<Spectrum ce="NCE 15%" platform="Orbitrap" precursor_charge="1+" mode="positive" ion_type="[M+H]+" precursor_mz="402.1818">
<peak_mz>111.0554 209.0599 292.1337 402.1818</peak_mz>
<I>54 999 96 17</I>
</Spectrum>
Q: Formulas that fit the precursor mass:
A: C24H23N3O3 (+1.5 ppm), C15H32ClN3O5S (-1.5 ppm), C14H29FN3O7P (+4.5 ppm); 53 CHNOPSFCl formulas within 5 ppm
Q: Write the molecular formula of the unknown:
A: C24H23N3O3
Q: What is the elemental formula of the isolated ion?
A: C24H24N3O3+
Q: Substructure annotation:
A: amide, ketone, benzene ring, piperidine, pyrimidine
Q: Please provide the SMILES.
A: Cc1nccc(OC2CCN(C(=O)c3ccccc3C(=O)c3ccccc3)CC2)n1
